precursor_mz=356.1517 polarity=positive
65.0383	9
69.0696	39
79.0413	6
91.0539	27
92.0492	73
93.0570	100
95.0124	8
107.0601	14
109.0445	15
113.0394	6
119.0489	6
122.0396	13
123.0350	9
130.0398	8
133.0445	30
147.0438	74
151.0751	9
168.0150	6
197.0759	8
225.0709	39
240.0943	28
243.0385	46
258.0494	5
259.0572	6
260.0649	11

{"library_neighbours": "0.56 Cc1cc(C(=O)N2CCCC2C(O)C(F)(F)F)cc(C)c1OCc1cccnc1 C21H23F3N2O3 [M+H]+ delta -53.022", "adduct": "[M+H]+", "neutral_mass": "355.1445", "formula": "C18H18FN5O2", "precursor_ion": "C18H19FN5O2+", "fragments": "151.0751 C9H11O2+, 147.0438 C9H7O2+, 133.0445 C9H6F+, 122.0396 C7H5FN+, 119.0489 C8H7O+, 109.0445 C7H6F+, 91.0539 C7H7+", "instrument": "Orbitrap ID-X", "collision_energy": "NCE 60"}
